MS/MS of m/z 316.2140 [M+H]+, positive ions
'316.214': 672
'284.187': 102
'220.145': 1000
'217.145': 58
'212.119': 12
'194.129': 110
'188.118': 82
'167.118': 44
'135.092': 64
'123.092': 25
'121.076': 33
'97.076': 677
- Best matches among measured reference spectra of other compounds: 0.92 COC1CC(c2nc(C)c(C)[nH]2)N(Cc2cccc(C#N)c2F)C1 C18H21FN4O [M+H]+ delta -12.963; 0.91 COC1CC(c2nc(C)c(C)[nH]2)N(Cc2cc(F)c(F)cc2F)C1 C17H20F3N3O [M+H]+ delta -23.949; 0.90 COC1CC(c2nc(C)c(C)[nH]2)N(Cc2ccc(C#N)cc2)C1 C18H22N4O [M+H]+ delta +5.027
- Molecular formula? C17H25N5O
- What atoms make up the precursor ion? C17H26N5O+
- Annotated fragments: 284.187 C16H22N5+, 220.145 C12H18N3O+, 194.129 C10H16N3O+, 188.118 C11H14N3+, 97.076 C5H9N2+
- Neutral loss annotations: CH4O (methanol) to 284.187
- Resolved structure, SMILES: CCc1ncc(CN2CC(OC)CC2c2nc(C)c(C)[nH]2)cn1
- MS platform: Bruker timsTOF Pro 2
- Energy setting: 20 eV
- Collision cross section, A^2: 172.4
